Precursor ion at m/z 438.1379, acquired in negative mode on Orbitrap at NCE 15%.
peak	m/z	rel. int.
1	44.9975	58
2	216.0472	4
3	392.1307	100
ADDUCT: [M+HCOO]-
FORMULA: C23H23NO3S
RDBE: 13
GROUPS: amide, alcohol, methoxy, benzene ring, thiophene
SMILES: COc1ccc2c(c1)CCCC2(O)CNC(=O)c1ccc(-c2ccsc2)cc1
